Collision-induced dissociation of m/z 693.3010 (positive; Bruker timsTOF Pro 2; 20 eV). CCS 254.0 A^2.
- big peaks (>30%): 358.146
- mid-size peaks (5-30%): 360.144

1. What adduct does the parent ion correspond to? [2M+Na]+
2. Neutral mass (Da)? 335.1555
3. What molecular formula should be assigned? C18H25NO3S
4. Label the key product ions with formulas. 358.146 C18H25NNaO3S+
